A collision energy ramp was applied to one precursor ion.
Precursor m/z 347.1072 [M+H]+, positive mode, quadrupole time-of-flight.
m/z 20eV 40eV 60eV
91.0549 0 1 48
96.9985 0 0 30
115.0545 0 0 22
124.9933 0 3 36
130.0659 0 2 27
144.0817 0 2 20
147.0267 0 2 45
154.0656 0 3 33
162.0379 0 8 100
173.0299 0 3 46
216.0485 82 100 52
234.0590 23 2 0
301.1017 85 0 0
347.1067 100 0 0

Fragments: 301.1017 C16H17N2O2S+; 216.0485 C12H10NOS+; 124.9933 C5H3NOS+; 96.9985 C4H3NS+; 91.0549 C7H7+
Formula: C17H18N2O4S
Smiles: O=C(O)C1COCCN1C(=O)c1csc(CCc2ccccc2)n1
